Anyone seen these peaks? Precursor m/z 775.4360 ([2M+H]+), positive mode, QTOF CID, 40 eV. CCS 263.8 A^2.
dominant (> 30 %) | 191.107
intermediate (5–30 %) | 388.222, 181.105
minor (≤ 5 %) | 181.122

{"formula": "C21H29N3O4", "precursor_ion": "C42H59N6O8+", "fragments": "388.222 C21H30N3O4+, 191.107 C12H15O2+", "smiles": "C=CCc1cc(CNC(=O)N2CCCC3C(=O)N(C)CC32)cc(OC)c1OC"}
